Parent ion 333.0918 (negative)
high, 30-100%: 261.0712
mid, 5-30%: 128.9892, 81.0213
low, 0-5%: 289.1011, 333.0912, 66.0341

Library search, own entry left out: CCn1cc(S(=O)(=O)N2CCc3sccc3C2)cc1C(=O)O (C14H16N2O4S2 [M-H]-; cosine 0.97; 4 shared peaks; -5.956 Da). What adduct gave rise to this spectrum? [M-H]-. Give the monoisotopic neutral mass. 334.0987. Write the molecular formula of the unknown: C16H18N2O4S. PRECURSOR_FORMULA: C16H17N2O4S-. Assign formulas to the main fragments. 289.1011 C15H17N2O2S-; 261.0712 C13H13N2O2S-; 128.9892 C4H3NO2S-. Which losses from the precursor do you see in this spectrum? CO2 (carbon dioxide) to 289.1011. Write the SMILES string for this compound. CCn1cc(S(=O)(=O)N2CCc3ccccc3C2)cc1C(=O)O. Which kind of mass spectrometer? Bruker timsTOF Pro 2. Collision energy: 20/40/60 eV combined. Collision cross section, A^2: 182.2.
